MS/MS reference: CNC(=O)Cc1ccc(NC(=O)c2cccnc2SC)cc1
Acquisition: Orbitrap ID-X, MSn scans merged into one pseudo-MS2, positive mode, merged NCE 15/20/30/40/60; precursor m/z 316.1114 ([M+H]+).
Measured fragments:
dominant (above 30% of base peak): 78.0337 [C5H4N+]	96.0442	124.0214 [C6H6NS+]	152.0163 [C7H6NOS+] | intermediate (5-30%): 44.9793 [CHS+]	51.0229	53.0385	80.0493 [C5H6N+]	97.0105	316.1115 [C16H18N3O2S+]
